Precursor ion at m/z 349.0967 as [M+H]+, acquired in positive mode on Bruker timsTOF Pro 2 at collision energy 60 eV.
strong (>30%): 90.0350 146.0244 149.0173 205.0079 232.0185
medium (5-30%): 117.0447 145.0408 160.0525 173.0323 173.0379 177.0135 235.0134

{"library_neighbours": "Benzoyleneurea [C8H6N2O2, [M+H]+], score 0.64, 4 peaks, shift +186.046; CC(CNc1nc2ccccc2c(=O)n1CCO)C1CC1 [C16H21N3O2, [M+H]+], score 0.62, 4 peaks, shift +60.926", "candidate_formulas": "C15H16N4O4S (+0.6 ppm), C13H18FN2O6P (+2.2 ppm), C14H21Cl2F3O2 (+6.8 ppm), C11H18F2O10 (+7.5 ppm), C10H14F2N8O2S (-9.8 ppm); 106 CHNOPSFCl formulas within 10 ppm", "formula": "C15H16N4O4S", "groups": "ester; amide; methoxy; thioether; pyridine; pyrimidine", "smiles": "C=CCNC(=O)CSc1nc2nc(C)cc(C(=O)OC)c2c(=O)[nH]1"}
